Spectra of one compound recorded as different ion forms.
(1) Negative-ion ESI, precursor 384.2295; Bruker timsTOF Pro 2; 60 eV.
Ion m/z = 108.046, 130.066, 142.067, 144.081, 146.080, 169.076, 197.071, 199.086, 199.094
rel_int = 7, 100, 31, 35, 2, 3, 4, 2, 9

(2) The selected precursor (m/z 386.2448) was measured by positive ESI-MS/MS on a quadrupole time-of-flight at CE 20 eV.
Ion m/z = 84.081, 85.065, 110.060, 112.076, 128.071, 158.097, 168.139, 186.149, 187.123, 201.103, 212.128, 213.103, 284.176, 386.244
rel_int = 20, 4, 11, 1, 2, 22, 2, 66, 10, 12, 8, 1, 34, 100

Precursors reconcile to 385.2368 from 384.2295 as [M-H]-; 385.2375 from 386.2448 as [M+H]+.
formula: C22H31N3O3
fragments: from the [M-H]- precursor, 197.071 C12H9N2O-; 144.081 C10H10N-; 142.067 C10H8N-; 130.066 C9H8N-; 108.046 C6H6NO-
smiles: Cc1cccc2[nH]cc(CCNC(=O)N3CCC(OCC4CCCO4)CC3)c12
name: N-[2-(4-methyl-1H-indol-3-yl)ethyl]-4-[(oxolan-2-yl)methoxy]piperidine-1-carboxamide
